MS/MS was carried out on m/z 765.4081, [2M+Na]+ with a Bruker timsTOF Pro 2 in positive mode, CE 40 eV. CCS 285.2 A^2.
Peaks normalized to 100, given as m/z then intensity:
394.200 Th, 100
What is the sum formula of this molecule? C22H29NO4. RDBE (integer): 9.
